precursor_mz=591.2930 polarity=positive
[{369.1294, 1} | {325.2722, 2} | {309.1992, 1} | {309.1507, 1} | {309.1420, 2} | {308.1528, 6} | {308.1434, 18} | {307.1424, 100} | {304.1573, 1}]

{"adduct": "[2M+Na]+", "neutral_mass": "284.1525", "formula": "C17H20N2O2", "precursor_ion": "C34H40N4NaO4+", "fragments": "307.1424 C17H20N2NaO2+", "instrument": "Bruker timsTOF Pro 2", "collision_energy": "20 eV", "ccs": "245.4"}
